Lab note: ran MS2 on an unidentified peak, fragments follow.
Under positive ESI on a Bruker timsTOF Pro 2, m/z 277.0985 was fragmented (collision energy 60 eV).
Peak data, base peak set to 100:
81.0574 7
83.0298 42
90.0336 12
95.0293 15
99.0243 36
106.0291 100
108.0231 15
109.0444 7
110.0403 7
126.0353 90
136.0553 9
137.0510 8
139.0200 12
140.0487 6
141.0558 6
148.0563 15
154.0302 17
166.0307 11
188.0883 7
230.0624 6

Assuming [M+H]+, what neutral mass results? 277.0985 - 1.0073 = 276.0912 Da.
38 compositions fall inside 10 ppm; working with C14H13FN2O3 (+0.7 ppm; RDBE 9).
Given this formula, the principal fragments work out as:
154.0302 C7H5FNO2+, loss of C7H9NO
126.0353 C6H5FNO+, loss of C8H9NO2
108.0231 C6H3FN+, loss of C8H11NO3
106.0291 C6H4NO+, loss of C8H10FNO2
95.0293 C6H4F+, loss of C8H10N2O3
Name: 4-(1-cyanocyclopentaneamido)-3-fluorobenzoic acid; Formula: C14H13FN2O3; SMILES: N#CC1(C(=O)Nc2ccc(C(=O)O)cc2F)CCCC1
